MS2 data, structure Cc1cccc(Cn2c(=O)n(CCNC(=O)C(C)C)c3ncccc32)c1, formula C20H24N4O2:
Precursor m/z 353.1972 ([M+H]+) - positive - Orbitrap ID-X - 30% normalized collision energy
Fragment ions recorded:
major, > 30 %: 105.0696	114.0910	266.1283	283.1552
moderate, 5–30 %: 240.1127	353.1968
minor, ≤ 5 %: 43.0541
